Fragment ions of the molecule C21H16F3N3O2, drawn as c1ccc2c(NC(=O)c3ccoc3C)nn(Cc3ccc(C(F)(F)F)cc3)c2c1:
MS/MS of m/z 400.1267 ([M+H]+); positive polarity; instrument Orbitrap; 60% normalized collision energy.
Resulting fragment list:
Intense [>30%]: 109.0283. Moderate [5-30%]: 159.0418. Faint [<5%]: 83.0489, 130.0400, 133.0636.
